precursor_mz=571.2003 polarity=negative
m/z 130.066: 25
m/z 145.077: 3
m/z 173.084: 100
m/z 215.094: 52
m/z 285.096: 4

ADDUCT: [2M-H]-
NEUTRAL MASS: 286.1041
FORMULA: C12H13F3N4O
FRAGMENTS: 215.094 C11H11N4O-; 173.084 C9H9N4-
SMILES: Cc1ccc(Cc2nnn(CC(O)C(F)(F)F)n2)cc1
INSTRUMENT: Bruker timsTOF Pro 2
COLLISION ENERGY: 40 eV
CCS: 220.9
